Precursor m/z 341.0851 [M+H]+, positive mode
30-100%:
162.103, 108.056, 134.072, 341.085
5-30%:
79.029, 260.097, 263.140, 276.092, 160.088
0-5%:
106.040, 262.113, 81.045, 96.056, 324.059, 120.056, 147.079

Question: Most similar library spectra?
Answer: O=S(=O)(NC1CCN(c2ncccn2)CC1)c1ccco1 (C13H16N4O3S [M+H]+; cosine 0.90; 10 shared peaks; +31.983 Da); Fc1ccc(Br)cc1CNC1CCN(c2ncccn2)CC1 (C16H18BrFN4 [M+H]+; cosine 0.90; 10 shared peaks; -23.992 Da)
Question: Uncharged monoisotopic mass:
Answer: 340.0776
Question: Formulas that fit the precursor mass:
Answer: C12H16N6O2S2 (+0.6 ppm), C9H14F6N4OS (-4.2 ppm), C10H7F3N10O (+6.4 ppm); 106 CHNOPSFCl formulas within 10 ppm
Question: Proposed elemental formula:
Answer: C12H16N6O2S2
Question: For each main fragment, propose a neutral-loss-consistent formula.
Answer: 260.097 C12H14N5S+; 162.103 C9H12N3+; 134.072 C7H8N3+; 108.056 C5H6N3+; 79.029 C4H3N2+
Question: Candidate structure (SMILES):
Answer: NS(=O)(=O)c1cnc(NC2CCN(c3ncccn3)CC2)s1
Question: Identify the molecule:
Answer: 2-{[1-(pyrimidin-2-yl)piperidin-4-yl]amino}-1,3-thiazole-5-sulfonamide
Question: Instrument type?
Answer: Bruker timsTOF Pro 2
Question: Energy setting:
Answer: stepped 20/40/60 eV
Question: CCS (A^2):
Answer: 175.4
